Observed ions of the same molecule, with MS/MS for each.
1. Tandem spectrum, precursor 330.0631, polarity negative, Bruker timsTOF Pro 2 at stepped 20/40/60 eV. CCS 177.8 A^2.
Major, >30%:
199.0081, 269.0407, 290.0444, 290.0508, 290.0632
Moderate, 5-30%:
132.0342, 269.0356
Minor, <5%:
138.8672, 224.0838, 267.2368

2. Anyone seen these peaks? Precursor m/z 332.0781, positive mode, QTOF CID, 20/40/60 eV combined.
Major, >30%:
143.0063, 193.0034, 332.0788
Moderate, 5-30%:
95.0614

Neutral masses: 331.0704 from 330.0631 as [M-H]-; 331.0708 from 332.0781 as [M+H]+.
Formula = C14H13ClF3N3O
Fragments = from the [M-H]- precursor, 290.0508 C14H10ClFN3O-, 224.0838 C13H10N3O-
Smiles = Cn1cc(CC(=O)NC(c2ccc(Cl)cc2)C(F)(F)F)cn1
